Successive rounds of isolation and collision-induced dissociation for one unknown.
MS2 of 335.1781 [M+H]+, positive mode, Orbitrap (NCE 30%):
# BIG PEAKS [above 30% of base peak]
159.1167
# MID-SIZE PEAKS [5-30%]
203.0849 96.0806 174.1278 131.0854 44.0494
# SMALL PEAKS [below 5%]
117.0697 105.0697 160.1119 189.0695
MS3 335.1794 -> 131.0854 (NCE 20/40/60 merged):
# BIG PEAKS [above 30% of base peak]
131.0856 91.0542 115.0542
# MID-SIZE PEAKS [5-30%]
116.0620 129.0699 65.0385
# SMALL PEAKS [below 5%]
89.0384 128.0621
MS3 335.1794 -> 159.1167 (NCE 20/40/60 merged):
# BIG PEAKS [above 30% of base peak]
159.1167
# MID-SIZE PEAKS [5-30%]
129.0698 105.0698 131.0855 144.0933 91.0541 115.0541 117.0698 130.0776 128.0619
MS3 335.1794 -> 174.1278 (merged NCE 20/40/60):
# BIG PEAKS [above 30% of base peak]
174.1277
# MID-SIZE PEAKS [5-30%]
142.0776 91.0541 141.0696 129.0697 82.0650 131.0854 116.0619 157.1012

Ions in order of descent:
C18H27N2O2S+ -(C8H16N2O2S)-> C10H11+
C18H27N2O2S+ -(C6H12N2O2S)-> C12H15+
C18H27N2O2S+ -(C6H11NO2S)-> C12H16N+
Formula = C18H26N2O2S
Smiles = Cc1ccccc1C1CC(C)N(S(=O)(=O)CC(C)(C)CC#N)C1
